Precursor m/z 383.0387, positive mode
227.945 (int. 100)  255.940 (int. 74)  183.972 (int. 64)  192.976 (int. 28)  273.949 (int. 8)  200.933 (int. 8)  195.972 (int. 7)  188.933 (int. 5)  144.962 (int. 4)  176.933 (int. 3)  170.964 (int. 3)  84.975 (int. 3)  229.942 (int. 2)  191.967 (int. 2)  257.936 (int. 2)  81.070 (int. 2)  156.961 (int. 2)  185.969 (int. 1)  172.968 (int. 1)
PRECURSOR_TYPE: [M+H]+
Neutral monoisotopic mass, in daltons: 382.0310
Possible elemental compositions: C14H11ClN4O7 (-0.5 ppm), C10H15ClF4N4OS2 (+0.6 ppm), C17H16Cl2N2O2S (+1.2 ppm), C17H12F2O6S (-2.2 ppm); 209 CHNOPSFCl formulas within 10 ppm
Neutral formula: C17H16Cl2N2O2S
Which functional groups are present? amide; alcohol; benzene ring; pyrrolidine; thiazole; aryl chloride
Molecular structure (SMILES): O=C(c1csc(-c2ccc(Cl)c(Cl)c2)n1)N1CC2CCC(O)C2C1
Compound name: 2-[2-(3,4-dichlorophenyl)-1,3-thiazole-4-carbonyl]-octahydrocyclopenta[c]pyrrol-4-ol
Which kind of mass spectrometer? Bruker timsTOF Pro 2
CE: 60 eV
Collision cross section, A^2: 189.4
